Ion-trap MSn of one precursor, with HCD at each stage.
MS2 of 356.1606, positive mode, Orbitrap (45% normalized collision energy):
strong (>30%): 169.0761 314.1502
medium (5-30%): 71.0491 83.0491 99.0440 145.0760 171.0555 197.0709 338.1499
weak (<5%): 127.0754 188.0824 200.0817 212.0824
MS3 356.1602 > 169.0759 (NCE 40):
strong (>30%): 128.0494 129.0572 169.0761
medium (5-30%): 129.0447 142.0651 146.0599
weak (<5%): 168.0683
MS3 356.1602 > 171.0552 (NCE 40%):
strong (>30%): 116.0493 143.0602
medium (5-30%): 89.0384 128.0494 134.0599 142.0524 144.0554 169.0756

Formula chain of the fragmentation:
C19H22N3O4+ -(C8H13NO4)-> C11H9N2+
C19H22N3O4+ -(C9H15NO3)-> C10H7N2O+
1. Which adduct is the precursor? [M+H]+
2. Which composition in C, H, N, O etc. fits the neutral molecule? C19H21N3O4
3. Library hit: N-(4-{1,4-DIOXA-8-AZASPIRO[4.5]DECANE-8-CARBONYL}QUINOLIN-8-YL)ACETAMIDE
4. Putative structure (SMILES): CC(=O)Nc1cccc2c(C(=O)N3CCC4(CC3)OCCO4)ccnc12
